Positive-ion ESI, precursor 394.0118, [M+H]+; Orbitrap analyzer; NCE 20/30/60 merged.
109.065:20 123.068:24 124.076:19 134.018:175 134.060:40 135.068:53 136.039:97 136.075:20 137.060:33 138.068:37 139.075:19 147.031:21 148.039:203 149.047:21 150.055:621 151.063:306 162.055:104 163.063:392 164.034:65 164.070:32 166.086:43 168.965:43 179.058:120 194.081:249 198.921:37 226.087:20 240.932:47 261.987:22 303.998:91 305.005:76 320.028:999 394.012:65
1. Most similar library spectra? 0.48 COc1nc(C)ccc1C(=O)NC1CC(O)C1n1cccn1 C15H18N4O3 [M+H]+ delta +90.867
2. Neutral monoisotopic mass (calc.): 393.0034
3. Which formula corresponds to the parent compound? C17H16BrNO3S
4. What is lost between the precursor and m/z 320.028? C2H2OS
5. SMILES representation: c1ccc(C2SCC(=O)N2c2ccc(OC)cc2OC)cc1Br
